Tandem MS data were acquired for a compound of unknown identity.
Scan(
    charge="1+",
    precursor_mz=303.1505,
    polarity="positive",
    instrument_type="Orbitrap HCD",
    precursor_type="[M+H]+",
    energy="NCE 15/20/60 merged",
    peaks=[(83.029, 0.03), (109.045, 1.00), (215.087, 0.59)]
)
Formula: C17H19FN2O2
Groups: amide, secondary amine, benzene ring, aryl fluoride
Smiles: CC(NCc1ccc(OCc2cccc(F)c2)cc1)C(N)=O
Name: Safinamide
